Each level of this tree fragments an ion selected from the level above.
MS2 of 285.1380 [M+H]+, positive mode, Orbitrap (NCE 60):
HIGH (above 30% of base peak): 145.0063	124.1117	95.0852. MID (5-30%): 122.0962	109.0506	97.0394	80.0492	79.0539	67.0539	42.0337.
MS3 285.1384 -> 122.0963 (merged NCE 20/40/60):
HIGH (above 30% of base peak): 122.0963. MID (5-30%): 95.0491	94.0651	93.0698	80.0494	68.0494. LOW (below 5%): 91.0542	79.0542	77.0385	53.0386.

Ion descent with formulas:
C12H21N4O2S+ -(C4H9N3O2S)-> C8H12N+
FORMULA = C12H20N4O2S
SMILES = Cc1[nH]ncc1S(=O)(=O)N1CC2CCCC(N)C2C1
